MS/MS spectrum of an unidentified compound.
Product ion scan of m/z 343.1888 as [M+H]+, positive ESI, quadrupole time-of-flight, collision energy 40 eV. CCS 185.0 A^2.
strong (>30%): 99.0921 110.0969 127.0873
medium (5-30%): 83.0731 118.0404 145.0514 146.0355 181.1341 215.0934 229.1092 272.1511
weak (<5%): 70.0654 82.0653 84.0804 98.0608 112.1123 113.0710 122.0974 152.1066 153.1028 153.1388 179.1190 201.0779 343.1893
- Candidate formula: C17H22N6O2
- Give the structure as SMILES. CN1CCC(N2CCC(NC(=O)c3ccc4nc[nH]c4n3)CC2)C1=O
